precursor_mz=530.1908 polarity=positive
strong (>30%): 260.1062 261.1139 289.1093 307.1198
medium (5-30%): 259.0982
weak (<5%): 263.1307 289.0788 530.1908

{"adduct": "[M+H]+", "candidate_formulas": "C28H22F3N7O (-0.5 ppm), C30H26ClF2N5 (-1.8 ppm), C18H32ClF4N3O8 (+4.0 ppm); 212 CHNOPSFCl formulas within 5 ppm", "formula": "C28H22F3N7O", "precursor_ion": "C28H23F3N7O+", "name": "Nilotinib", "smiles": "Cc1cn(-c2cc(NC(=O)c3ccc(C)c(Nc4nccc(-c5cccnc5)n4)c3)cc(C(F)(F)F)c2)cn1", "instrument": "Orbitrap ID-X", "collision_energy": "45% (normalized)"}
